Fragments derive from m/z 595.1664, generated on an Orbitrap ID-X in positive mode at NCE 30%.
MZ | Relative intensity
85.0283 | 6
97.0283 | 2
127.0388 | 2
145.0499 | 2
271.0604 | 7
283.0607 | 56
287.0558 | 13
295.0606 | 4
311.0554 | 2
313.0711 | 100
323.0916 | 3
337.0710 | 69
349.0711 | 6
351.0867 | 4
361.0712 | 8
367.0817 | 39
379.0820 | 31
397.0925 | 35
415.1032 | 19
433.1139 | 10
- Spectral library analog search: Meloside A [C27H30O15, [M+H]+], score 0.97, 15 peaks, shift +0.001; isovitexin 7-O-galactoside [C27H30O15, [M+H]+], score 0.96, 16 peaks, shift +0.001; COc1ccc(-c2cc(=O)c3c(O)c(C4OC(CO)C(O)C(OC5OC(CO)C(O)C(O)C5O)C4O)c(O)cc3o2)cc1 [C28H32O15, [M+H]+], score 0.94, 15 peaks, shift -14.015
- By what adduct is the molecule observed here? [M+H]+
- Based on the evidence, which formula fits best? C27H30O15
- What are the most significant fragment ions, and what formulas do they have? 337.0710 C19H13O6+; 313.0711 C17H13O6+; 283.0607 C16H11O5+
- What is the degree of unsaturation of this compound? 13
- Biosynthetic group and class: Shikimates and Phenylpropanoids; Flavonoids; Flavones
- In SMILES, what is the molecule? O=c1cc(-c2ccc(O)cc2)oc2c(C3OC(CO)C(O)C(O)C3OC3OC(CO)C(O)C(O)C3O)c(O)cc(O)c12
- Has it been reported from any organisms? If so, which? Cannabis sativa, Trollius ledebouri, Adonis aleppica
